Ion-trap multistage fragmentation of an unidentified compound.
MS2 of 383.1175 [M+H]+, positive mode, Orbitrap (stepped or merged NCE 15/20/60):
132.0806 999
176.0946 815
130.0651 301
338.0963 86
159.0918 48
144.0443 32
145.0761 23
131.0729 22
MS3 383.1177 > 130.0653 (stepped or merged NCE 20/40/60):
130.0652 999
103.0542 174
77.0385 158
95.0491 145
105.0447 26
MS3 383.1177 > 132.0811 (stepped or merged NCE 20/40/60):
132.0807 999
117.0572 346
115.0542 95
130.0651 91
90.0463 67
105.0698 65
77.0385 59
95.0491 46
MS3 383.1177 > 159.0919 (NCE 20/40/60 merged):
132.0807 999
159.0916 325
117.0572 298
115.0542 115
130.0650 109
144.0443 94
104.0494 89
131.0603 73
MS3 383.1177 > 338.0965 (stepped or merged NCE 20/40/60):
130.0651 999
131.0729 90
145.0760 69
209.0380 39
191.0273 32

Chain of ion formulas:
C19H19N4O3S+ -(C10H11N3O3S)-> C9H8N+
C19H19N4O3S+ -(C10H9N3O3S)-> C9H10N+
C19H19N4O3S+ -(C9H8N2O3S)-> C10H11N2+
C19H19N4O3S+ -(CH3NO)-> C18H16N3O2S+
formula: C19H18N4O3S
smiles: NC(=O)C1CCN(S(=O)(=O)c2cnn(-c3ccccc3)c2)c2ccccc21
